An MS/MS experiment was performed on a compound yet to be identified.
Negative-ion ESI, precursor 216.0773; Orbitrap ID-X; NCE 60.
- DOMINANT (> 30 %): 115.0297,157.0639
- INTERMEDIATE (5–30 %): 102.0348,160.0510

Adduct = [M-H]-
Formula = C11H11N3O2
Smiles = Cc1nnc(-c2ccc(C(=O)O)cc2)n1C
Name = 4-(dimethyl-4H-1,2,4-triazol-3-yl)benzoic acid
